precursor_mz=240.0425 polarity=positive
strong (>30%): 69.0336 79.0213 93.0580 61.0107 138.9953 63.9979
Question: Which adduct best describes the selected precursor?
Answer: [M+H]+
Question: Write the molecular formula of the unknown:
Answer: C11H10ClNO3
Question: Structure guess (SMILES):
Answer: O=C(Nc1ccc(C(=O)O)c(Cl)c1)C1CC1
Question: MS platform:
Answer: Orbitrap ID-X
Question: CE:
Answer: 60% (normalized)
